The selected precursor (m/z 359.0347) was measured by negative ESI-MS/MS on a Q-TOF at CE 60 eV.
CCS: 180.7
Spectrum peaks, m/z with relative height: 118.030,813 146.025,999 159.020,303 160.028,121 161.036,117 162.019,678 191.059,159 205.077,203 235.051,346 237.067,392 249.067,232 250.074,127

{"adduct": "[M-H]-", "formula": "C16H12N2O6S", "name": "2-[4-(1,3-dioxo-2,3-dihydro-1H-isoindole-5-sulfonamido)phenyl]acetic acid", "smiles": "O=C(O)Cc1ccc(NS(=O)(=O)c2ccc3c(c2)C(=O)NC3=O)cc1"}
